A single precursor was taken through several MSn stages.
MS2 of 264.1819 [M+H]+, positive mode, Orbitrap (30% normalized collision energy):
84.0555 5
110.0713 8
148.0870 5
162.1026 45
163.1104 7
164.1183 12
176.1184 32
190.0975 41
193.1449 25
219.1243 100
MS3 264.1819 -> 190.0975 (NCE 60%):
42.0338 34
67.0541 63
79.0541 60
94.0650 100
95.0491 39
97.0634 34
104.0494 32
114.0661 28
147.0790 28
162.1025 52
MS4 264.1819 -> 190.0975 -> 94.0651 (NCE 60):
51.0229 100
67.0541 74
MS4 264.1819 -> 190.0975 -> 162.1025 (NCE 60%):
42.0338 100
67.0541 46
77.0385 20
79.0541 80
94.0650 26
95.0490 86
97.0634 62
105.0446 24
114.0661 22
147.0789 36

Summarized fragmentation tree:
C13H22N5O+ -(C3H10N2)-> C10H12N3O+ -(C4H4N2O)-> C6H8N+
C13H22N5O+ -(C3H10N2)-> C10H12N3O+ -(CO)-> C9H12N3+
FORMULA	C13H21N5O
SMILES	CCNC(=O)N1CC(c2n[nH]c(C)n2)C(C2CC2)C1
